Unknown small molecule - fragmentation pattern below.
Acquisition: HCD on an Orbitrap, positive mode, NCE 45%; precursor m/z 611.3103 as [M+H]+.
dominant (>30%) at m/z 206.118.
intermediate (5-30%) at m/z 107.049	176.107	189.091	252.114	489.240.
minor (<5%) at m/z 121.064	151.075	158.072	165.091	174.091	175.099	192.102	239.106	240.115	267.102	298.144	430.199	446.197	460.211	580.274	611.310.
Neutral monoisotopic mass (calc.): 610.3043. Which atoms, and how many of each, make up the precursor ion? C37H43N2O6+. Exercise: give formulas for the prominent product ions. 489.240 C29H33N2O5+; 446.197 C27H28NO5+; 252.114 C17H16O2+; 206.118 C12H16NO2+; 189.091 C12H13O2+; 176.107 C11H14NO+; 151.075 C9H11O2+; 107.049 C7H7O+. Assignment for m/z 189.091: C12H13O2+. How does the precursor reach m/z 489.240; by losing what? C8H10O. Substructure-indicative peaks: 121.064 = methoxybenzyl, 107.049 = hydroxybenzyl. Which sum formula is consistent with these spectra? C37H42N2O6. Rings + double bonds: 18. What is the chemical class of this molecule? Organoheterocyclic compounds > Isoquinolines and derivatives > Benzylisoquinolines. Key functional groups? phenol; methoxy; tertiary amine; benzene ring. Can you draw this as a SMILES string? COc1cc2c(cc1OC)C(Cc1ccc(O)c(Oc3cc4c(cc3OC)CCN(C)C4Cc3ccc(O)cc3)c1)N(C)CC2. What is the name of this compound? Liensinine.
